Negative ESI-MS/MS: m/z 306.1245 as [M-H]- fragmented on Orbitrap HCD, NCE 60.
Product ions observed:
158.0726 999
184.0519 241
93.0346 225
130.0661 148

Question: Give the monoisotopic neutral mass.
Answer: 307.1321
Question: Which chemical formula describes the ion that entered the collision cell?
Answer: C18H16N3O2-
Question: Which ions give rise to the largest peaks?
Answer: 184.0519 C10H6N3O-; 158.0726 C9H8N3-; 93.0346 C6H5O-
Question: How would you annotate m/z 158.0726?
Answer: C9H8N3-
Question: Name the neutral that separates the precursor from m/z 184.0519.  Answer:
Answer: C8H10O
Question: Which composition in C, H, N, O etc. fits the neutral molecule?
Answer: C18H17N3O2
Question: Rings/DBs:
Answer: 12
Question: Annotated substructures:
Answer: amide; benzene ring; pyrazole
Question: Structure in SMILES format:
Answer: c1cccc(C(=O)Nc2ccc(-c3ccn[nH]3)cc2)c1OCC
